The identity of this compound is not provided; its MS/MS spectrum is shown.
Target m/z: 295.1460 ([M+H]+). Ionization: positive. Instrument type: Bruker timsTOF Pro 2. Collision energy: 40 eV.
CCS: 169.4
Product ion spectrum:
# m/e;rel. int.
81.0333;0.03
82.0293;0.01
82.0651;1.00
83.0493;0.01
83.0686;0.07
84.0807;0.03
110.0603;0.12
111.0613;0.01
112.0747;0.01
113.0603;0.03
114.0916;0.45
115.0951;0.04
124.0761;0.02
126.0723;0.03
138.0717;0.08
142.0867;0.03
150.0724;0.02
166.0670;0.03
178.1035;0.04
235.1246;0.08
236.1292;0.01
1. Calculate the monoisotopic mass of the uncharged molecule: 294.1380
2. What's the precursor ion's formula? C15H20FN2O3+
3. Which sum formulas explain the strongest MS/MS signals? 235.1246 C13H16FN2O+; 166.0670 C9H9FNO+; 138.0717 C8H9FN+; 114.0916 C6H12NO+; 110.0603 C6H8NO+; 82.0651 C5H8N+
4. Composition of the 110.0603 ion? C6H8NO+
5. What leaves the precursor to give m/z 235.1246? C2H4O2
6. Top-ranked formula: C15H19FN2O3
7. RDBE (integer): 7
8. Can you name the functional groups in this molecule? ester, amide, methoxy, secondary amine, benzene ring, aryl fluoride
9. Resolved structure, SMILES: COC(=O)C1(NCC(=O)Nc2ccc(C)c(F)c2)CCC1
